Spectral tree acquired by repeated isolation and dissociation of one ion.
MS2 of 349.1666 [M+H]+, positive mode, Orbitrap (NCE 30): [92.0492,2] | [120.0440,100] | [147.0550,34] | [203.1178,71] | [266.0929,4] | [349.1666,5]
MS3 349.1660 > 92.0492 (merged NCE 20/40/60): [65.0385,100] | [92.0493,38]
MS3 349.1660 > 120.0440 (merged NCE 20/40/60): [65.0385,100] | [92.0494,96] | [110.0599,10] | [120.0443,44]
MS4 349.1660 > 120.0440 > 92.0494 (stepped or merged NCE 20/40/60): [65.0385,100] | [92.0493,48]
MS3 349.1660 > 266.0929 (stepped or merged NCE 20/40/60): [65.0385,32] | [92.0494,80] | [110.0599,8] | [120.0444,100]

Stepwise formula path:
C20H21N4O2+ -(C14H15N3O2)-> C6H6N+
C20H21N4O2+ -(C13H15N3O)-> C7H6NO+ -(CO)-> C6H6N+
formula: C20H20N4O2
smiles: Cc1ccncc1C(=O)N1CCC(n2cnc3ccccc3c2=O)CC1
